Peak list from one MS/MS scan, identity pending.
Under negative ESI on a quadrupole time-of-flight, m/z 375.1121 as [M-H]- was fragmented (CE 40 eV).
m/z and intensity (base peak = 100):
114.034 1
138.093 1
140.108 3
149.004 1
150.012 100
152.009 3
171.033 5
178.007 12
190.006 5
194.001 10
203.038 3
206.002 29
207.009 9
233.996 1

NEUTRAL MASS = 376.1190
PRECURSOR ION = C19H20ClN2O4-
FRAGMENTS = 206.002 C10H5ClNO2-; 194.001 C9H5ClNO2-; 190.006 C10H5ClNO-; 178.007 C9H5ClNO-; 150.012 C8H5ClN-
FORMULA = C19H21ClN2O4
RDBE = 10
GROUPS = ester, amide, benzene ring, indole, morpholine, aryl chloride
SMILES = O=C(OCC(=O)N1CCOC2CCCCC21)c1cc2cc(Cl)ccc2[nH]1
